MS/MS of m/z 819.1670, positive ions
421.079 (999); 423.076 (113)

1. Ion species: [2M+Na]+
2. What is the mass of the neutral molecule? 398.0894
3. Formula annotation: C18H15ClN6O3
4. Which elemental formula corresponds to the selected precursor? C36H30Cl2N12NaO6+
5. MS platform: Bruker timsTOF Pro 2
6. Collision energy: 40 eV
7. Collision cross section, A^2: 268.2
